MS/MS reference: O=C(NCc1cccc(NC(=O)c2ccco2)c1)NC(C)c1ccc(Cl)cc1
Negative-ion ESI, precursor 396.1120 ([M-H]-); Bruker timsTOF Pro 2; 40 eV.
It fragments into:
mass         height       label
67.0196      76           C4H3O-
111.0007     235          C6H4Cl-
118.0295     425          C7H4NO-
118.0368     65
145.0396     164          C8H5N2O-
147.0562     318          C8H7N2O-
164.9994     131
173.0348     192          C9H5N2O2-
180.0202     142
215.0831     999
241.0624     254
328.0870     276
CCS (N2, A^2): 193.8
